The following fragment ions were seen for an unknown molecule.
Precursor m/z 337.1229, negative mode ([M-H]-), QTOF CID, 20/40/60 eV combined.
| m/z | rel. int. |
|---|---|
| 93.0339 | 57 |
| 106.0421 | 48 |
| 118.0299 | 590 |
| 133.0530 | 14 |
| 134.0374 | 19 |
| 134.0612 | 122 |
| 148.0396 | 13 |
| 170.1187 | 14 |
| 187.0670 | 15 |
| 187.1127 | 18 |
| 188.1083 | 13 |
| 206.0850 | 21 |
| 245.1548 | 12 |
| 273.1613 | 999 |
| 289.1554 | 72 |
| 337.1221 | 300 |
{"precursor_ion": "C16H21N2O4S-", "formula": "C16H22N2O4S", "rdbe": "7", "smiles": "CC1(C)CC(NS(=O)(=O)Cc2noc3ccccc23)C(C)(C)O1"}
